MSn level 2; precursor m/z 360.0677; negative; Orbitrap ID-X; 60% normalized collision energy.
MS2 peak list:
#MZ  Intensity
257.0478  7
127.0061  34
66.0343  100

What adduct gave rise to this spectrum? [M+Cl]-
Predicted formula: C18H16ClN3O
What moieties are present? amide, benzene ring, pyridine, aryl chloride
Predicted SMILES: O=C(CC(c1ccccc1)n1cccc1)Nc1ccc(Cl)nc1
Can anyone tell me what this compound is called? EiM08-39230
